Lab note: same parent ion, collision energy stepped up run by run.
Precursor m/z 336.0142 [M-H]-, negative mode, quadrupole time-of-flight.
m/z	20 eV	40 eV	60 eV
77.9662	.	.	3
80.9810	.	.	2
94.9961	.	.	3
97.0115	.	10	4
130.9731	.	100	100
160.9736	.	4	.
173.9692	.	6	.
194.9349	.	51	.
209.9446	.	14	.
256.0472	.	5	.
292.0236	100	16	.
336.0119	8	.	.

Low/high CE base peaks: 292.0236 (C11H15ClNO2S2-) / 130.9731 (C5H4ClS-).
{"formula": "C12H16ClNO4S2", "smiles": "CCC1C(C(=O)O)CCN1S(=O)(=O)c1cc(C)c(Cl)s1"}
